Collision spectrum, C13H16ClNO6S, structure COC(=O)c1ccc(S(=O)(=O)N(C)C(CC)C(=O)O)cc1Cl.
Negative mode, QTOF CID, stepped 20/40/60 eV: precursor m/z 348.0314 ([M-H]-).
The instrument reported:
mz,intensity
232.9686,100
261.9955,44
185.0013,41
111.0009,21
348.0332,18
198.0333,17
141.0112,9
169.0062,8
105.0349,4
125.9873,2
CCS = 177.4
